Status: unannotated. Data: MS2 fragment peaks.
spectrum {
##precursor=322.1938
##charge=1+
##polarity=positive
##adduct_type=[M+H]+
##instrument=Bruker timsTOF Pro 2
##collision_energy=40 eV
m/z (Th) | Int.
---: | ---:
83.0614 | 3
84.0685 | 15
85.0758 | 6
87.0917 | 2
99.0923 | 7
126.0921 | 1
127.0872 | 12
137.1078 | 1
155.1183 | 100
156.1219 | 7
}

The [M+H]+ assignment implies a neutral mass of 322.1938 - 1.0073 = 321.1865 Da.
Of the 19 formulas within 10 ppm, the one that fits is C17H24FN3O2 (+3.9 ppm, RDBE 7).
Formulas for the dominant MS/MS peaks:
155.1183 C8H15N2O+, loss of C9H10FNO
127.0872 C6H11N2O+, loss of C11H14FNO
99.0923 C5H11N2+, loss of C12H14FNO2
84.0685 C4H8N2+, loss of C13H17FNO2
Substructure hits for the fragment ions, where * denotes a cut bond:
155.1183 *C1(N2CCNCC2)CCOC1
84.0685 *N1CCNCC1
Match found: C17H24FN3O2 / CN(Cc1ccccc1F)C(=O)C1(N2CCNCC2)CCOC1
